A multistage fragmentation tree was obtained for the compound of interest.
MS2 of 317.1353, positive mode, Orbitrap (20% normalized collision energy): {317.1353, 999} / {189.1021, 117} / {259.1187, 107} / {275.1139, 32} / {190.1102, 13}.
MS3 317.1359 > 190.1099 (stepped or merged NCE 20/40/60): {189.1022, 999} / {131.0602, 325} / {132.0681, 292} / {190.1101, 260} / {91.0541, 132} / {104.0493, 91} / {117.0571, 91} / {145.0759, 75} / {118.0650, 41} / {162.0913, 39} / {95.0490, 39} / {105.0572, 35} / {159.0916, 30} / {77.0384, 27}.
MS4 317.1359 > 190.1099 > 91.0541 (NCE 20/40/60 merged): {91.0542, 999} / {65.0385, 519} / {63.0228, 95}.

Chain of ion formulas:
C14H17N6O3+ -(C3H3N4O2)-> C11H14N2O+
By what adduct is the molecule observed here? [M+H]+. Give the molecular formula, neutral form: C14H16N6O3. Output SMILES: Nc1nonc1C(=O)NN=Cc1ccc(N2CCOCC2)cc1.
